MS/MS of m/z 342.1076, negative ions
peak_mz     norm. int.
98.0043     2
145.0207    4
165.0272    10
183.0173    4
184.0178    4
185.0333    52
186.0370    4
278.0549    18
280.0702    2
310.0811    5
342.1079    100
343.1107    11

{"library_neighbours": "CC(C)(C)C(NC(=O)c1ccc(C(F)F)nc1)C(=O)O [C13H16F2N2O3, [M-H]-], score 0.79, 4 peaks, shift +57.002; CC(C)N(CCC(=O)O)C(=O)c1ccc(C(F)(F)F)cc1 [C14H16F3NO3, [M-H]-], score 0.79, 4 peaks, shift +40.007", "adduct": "[M-H]-", "formula": "C15H16F3N3O3", "neutral_losses": "CH4O (methanol) to 310.0811", "name": "3-[(3R,4S)-3,4-dimethoxypyrrolidine-1-carbonyl]-5-(trifluoromethyl)-1H-indazole", "smiles": "COC1CN(C(=O)c2n[nH]c3ccc(C(F)(F)F)cc23)CC1OC", "instrument": "Bruker timsTOF Pro 2", "collision_energy": "stepped 20/40/60 eV", "ccs": "178.5"}
